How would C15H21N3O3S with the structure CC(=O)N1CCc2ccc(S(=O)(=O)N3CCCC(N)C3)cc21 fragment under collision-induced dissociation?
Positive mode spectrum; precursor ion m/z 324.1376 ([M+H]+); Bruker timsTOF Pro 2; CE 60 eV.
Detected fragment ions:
**less abundant** 160.076 117.058 91.055
**abundant** 118.066
